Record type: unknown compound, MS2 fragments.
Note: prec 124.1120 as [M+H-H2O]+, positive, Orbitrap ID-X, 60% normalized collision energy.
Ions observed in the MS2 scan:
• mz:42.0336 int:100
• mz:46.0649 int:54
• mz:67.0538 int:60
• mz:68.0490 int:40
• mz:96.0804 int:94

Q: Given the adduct [M+H-H2O]+, what is the neutral mass? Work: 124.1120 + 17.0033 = 141.1153 Da.
Just C8H15NO matches inside 5 ppm; mass error -0.5 ppm, RDBE 2.
Candidate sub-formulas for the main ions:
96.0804 C6H10N+, loss of ethylene (C2H4)
68.0490 C4H6N+, loss of C4H8
67.0538 C5H7+, loss of C3H7N
42.0336 C2H4N+, loss of C6H10
The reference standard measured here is Tropine, C8H15NO, CN1C2CCC1CC(O)C2.
Natural-product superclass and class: Alkaloids; Ornithine alkaloids; Tropane alkaloids
What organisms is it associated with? Duboisia myoporoides, Datura inoxia and others
